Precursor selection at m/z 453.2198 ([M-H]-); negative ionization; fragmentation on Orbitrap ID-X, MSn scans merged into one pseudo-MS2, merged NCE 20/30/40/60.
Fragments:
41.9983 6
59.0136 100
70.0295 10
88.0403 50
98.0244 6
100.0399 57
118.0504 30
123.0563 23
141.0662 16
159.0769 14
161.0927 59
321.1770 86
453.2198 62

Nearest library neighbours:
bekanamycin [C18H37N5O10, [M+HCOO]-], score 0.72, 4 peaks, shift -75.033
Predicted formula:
C17H34N4O10
Proposed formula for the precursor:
C17H33N4O10-
Compound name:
ribostamycin
Which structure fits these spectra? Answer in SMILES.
NCC1OC(OC2C(N)CC(N)C(O)C2OC2OC(CO)C(O)C2O)C(N)C(O)C1O
What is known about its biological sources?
Streptomyces ribosidificus, Streptomyces fradiae
